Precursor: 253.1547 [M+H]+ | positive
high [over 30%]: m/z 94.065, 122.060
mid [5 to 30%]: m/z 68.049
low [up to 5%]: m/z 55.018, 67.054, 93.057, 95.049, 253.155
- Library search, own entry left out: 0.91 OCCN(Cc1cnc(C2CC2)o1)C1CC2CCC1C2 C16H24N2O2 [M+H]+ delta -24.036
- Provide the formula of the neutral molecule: C13H20N2O3
- Top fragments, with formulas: 122.060 C7H8NO+; 94.065 C6H8N+; 68.049 C4H6N+
- Can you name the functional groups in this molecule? alcohol, tertiary amine, piperidine
- Assigned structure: n1cc(CN2CCC(O)C(CO)C2)oc1C1CC1
- Instrument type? Orbitrap ID-X
- Collision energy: NCE 20/30/60 merged
